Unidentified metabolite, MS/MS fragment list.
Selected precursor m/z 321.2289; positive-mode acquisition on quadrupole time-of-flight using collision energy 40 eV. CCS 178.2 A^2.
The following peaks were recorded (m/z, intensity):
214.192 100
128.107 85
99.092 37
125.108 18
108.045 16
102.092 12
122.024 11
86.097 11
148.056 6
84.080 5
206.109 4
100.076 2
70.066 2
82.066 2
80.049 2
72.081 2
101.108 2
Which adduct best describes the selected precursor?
[M+H]+
Neutral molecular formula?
C17H28N4O2
Substructure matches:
amide; tertiary amine; piperazine; morpholine
Compound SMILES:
C(C)N1CCOC(CN2CCN(C(=O)c3[nH]ccc3C)CC2)C1
